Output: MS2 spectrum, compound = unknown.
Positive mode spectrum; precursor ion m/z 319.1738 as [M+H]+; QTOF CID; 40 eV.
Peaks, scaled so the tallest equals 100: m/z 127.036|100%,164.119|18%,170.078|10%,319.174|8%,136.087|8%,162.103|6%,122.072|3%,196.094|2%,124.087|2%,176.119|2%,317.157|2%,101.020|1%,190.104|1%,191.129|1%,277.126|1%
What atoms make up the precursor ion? C17H21F2N4+
Major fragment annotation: 170.078 C9H10F2N+, 164.119 C9H14N3+, 162.103 C9H12N3+, 136.087 C7H10N3+, 127.036 C7H5F2+
Formula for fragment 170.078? C9H10F2N+
What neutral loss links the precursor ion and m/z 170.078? C8H11N3
Identify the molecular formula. C17H20F2N4
Inferred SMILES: Fc1ccc(CN2CCCC(c3nncn3C3CC3)C2)cc1F
